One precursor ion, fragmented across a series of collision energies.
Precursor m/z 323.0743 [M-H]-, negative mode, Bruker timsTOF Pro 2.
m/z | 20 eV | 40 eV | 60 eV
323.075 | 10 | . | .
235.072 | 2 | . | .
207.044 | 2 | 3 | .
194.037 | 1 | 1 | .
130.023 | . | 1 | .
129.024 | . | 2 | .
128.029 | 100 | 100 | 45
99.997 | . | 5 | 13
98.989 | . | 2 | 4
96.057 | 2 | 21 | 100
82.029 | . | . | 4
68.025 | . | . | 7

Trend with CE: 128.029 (C4H6N3S-) dominant early, 96.057 (C4H6N3-) dominant late.
Main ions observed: 128.029 C4H6N3S-, 99.997 C2H2N3S-, 96.057 C4H6N3-. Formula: C14H17ClN4OS. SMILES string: CCn1cnnc1SC(C)C(=O)NCc1ccc(Cl)cc1.
